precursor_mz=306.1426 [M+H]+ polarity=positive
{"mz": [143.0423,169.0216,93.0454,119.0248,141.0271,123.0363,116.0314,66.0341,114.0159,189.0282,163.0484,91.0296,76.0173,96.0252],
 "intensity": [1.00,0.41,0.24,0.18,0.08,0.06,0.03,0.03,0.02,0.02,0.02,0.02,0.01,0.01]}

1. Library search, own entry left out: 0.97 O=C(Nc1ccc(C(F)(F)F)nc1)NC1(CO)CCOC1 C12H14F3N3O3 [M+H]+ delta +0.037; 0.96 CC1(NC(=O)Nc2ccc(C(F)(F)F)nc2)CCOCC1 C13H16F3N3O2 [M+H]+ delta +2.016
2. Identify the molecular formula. C13H18F3N3O2
3. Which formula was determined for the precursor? C13H19F3N3O2+
4. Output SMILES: c1cc(NC(=O)NC(CO)C(C)(C)C)cnc1C(F)(F)F
5. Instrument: Bruker timsTOF Pro 2
6. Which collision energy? 60 eV
7. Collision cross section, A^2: 170.7
